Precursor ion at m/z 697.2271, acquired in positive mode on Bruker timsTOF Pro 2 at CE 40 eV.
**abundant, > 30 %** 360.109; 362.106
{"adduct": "[2M+Na]+", "neutral_mass": "337.1193", "formula": "C16H20ClN3O3"}
